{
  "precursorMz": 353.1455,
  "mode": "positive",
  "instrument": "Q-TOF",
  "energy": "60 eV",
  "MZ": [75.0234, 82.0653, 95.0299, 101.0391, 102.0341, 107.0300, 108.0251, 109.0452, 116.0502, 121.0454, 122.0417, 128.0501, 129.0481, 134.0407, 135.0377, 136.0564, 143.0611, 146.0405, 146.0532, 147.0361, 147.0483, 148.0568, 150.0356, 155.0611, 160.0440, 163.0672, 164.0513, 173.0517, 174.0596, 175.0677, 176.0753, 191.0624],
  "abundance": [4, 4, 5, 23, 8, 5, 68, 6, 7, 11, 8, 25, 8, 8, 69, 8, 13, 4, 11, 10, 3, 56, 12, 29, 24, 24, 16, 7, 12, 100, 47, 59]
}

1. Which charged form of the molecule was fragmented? [M+H]+
2. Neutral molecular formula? C16H21FN4O2S
3. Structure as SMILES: Cc1cnn(-c2ccc(S(=O)(=O)N3CCC(N)CC3C)cc2F)c1
